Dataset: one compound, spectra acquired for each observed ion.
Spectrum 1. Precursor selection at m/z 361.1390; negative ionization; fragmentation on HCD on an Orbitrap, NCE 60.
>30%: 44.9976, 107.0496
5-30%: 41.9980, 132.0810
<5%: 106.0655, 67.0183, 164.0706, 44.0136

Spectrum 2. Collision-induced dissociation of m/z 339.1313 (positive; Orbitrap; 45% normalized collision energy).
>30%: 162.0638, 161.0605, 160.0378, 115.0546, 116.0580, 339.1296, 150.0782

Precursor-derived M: 316.1408 from 361.1390 as [M+HCOO]-, 316.1421 from 339.1313 as [M+Na]+.
- Elemental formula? C17H20N2O4
- Main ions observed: from the [M+Na]+ precursor, 161.0605 C10H9O2+; 150.0782 C8H10N2O+
- Which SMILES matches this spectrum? C(CNC(=O)COc1ccccc1C)CNC(=O)c1ccco1
- Identified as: N-(3-{[2-(2-methylphenoxy)acetyl]amino}propyl)-2-furamide
